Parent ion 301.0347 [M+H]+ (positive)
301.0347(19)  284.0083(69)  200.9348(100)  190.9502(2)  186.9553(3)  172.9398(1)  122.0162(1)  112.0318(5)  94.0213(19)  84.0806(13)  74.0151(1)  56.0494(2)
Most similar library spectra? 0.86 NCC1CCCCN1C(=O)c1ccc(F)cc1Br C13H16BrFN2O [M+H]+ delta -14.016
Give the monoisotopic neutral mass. 300.0274
Composition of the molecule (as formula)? C12H14BrFN2O
Parent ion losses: H3N (ammonia) to 284.0083
2D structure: NCC1CCCN1C(=O)c1ccc(Br)cc1F
Instrument: Orbitrap ID-X, MSn scans merged into one pseudo-MS2
CE: NCE 20/30/40/60 merged
